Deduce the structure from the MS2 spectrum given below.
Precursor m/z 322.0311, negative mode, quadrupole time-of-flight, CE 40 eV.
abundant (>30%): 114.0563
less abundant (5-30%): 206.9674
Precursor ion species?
[M-H]-
Neutral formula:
C15H14ClNO3S
Inferred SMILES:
O=C(O)C1CCCN1C(=O)Cc1csc2ccc(Cl)cc12
